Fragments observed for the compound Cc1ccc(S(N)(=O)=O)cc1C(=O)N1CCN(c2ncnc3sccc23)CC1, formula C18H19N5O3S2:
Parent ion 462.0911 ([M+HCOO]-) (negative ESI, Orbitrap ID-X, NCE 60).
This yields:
**large [> 30 %]** 79.981, 149.017, 170.027, 176.028, 208.007, 224.025, 239.049
**medium [5–30 %]** 41.998, 61.970, 135.002, 150.012, 175.087, 196.043, 223.017, 237.034
**small [≤ 5 %]** 78.973, 159.055, 173.071
